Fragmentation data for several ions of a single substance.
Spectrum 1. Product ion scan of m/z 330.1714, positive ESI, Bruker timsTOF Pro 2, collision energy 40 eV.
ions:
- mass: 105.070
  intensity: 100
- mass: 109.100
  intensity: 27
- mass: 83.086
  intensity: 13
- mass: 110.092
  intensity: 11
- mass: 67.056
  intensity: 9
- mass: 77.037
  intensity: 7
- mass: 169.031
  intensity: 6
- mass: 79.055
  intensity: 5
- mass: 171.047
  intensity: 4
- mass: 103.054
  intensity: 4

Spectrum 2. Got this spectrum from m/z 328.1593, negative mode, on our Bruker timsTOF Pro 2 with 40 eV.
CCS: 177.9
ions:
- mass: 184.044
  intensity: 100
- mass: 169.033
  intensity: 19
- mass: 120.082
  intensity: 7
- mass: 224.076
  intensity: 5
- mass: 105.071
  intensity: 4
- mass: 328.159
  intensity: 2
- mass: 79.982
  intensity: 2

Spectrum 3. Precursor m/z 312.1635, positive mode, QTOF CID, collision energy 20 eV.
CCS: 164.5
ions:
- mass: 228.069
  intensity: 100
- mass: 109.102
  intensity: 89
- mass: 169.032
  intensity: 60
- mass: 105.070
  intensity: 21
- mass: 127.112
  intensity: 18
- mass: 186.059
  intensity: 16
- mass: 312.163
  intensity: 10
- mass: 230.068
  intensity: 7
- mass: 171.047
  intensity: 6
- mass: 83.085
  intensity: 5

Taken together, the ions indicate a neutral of 329.1641 from 330.1714 as [M+H]+, 329.1666 from 328.1593 as [M-H]-, 329.1668 from 312.1635 as [M+H-H2O]+.
1. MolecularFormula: C16H27NO4S
2. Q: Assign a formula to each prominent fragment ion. from the [M-H]- precursor, 224.076 C11H14NO2S-; 184.044 C8H10NO2S-; 169.033 C8H9O2S-; 105.071 C8H9-
3. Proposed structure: C(C(CO)NS(=O)(=O)c1cc(C)ccc1C)C(O)C(C)(C)C
